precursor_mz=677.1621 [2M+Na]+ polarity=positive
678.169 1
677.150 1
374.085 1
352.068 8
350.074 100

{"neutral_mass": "327.0853", "formula": "C14H15F2N3O2S", "instrument": "Bruker timsTOF Pro 2", "collision_energy": "20 eV", "ccs": "246.1"}
